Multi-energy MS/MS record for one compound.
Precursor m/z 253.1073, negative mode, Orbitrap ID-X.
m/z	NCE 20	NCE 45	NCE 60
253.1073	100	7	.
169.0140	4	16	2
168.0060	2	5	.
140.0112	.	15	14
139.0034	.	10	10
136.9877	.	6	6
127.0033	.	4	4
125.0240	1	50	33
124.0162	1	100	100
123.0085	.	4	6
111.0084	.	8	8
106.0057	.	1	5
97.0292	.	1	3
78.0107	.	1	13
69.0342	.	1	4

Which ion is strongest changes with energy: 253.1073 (C13H17O5-) at the low end, 124.0162 (C6H4O3-) at the high end.
{"adduct": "[M-H]-", "formula": "C13H18O5", "smiles": "CCCCCCOC(=O)c1cc(O)c(O)c(O)c1", "name": "Hexyl gallate"}
